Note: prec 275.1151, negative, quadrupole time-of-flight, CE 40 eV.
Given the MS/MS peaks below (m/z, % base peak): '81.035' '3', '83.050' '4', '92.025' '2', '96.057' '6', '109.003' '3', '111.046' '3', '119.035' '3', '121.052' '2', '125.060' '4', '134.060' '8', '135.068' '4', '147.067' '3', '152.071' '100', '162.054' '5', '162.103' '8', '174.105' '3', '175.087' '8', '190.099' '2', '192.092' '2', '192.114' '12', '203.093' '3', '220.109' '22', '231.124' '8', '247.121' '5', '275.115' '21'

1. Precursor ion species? [M-H]-
2. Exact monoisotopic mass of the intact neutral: 276.1222
3. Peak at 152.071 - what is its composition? C8H10NO2-
4. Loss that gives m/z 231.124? CO2
5. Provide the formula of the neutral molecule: C13H16N4O3
6. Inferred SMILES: Cn1nccc1NC(=O)c1coc(C2CCOCC2)n1
